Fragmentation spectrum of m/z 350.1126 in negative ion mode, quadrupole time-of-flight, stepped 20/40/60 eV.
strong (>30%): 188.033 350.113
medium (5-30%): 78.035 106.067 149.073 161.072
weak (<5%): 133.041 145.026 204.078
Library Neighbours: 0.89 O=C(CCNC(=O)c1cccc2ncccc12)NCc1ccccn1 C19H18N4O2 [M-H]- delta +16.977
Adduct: [M-H]-
Neutral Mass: 351.1195
Formula: C17H16F3N3O2
Fragments: 188.033 C8H5F3NO-; 161.072 C9H9N2O-; 106.067 C7H8N-; 78.035 C5H4N-
Rdbe: 10
Name: N-[(pyridin-3-yl)methyl]-3-{[4-(trifluoromethyl)phenyl]formamido}propanamide
Smiles: C(=O)(CCNC(=O)c1ccc(C(F)(F)F)cc1)NCc1cccnc1
